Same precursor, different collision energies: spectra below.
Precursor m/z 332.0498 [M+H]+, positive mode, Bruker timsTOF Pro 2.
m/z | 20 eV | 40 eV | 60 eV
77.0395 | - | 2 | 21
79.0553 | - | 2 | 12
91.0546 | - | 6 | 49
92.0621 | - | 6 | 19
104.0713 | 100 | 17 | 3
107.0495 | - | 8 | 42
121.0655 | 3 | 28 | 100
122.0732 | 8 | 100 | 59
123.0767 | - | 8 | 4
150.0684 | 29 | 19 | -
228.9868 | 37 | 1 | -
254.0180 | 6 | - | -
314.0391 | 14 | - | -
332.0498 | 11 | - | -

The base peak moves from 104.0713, C4H10NO2+, at the lowest energy to 121.0655, C8H9O+, at the highest.
1. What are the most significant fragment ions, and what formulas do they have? 314.0391 C13H17BrNO3+, 228.9868 C9H10BrO2+, 150.0684 C9H10O2+, 122.0732 C8H10O+, 121.0655 C8H9O+, 107.0495 C7H7O+, 104.0713 C4H10NO2+, 91.0546 C7H7+
2. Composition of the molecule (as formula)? C13H18BrNO4
3. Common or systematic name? N-[1-(2-bromo-5-methoxyphenyl)-2-hydroxyethyl]-2-methoxy-N-methylacetamide
4. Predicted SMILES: COCC(=O)N(C)C(CO)c1cc(OC)ccc1Br
